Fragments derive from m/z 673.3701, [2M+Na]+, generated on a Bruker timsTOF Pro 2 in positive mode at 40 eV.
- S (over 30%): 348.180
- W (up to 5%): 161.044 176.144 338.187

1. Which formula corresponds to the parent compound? C18H23N5O
2. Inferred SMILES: Cc1cc(C)cc(C2=CCN(C(=O)NCc3ncn(C)n3)CC2)c1
